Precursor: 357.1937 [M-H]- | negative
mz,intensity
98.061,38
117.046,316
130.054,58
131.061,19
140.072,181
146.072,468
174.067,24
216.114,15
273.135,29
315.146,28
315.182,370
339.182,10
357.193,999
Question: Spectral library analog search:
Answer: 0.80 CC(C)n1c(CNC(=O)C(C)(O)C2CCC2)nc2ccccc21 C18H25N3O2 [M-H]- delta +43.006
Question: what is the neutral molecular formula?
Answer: C19H26N4O3
Question: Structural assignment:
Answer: CC(=O)N1CCCC(O)(C(=O)NCc2nc3ccccc3n2C(C)C)C1
Question: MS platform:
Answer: Bruker timsTOF Pro 2
Question: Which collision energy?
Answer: 20/40/60 eV combined
Question: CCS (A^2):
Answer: 190.3
